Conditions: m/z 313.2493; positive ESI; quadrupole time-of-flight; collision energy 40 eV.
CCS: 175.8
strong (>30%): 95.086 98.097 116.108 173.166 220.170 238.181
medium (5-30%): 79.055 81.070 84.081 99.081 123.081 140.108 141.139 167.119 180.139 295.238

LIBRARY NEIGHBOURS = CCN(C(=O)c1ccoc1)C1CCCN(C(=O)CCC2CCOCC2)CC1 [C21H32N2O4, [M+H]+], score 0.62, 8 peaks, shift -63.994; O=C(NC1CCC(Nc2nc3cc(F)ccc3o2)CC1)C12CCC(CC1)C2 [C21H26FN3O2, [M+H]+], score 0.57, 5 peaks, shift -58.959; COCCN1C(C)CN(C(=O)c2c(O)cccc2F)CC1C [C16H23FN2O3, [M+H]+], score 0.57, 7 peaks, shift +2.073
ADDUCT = [M+H]+
FORMULA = C17H32N2O3
FRAGMENTS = 238.181 C14H24NO2+; 220.170 C14H22NO+; 173.166 C9H21N2O+
SMILES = COCCN1C(C)CN(C(=O)CC2(O)CCCCC2)CC1C
NAME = 2-(1-hydroxycyclohexyl)-1-[4-(2-methoxyethyl)-3,5-dimethylpiperazin-1-yl]ethan-1-one
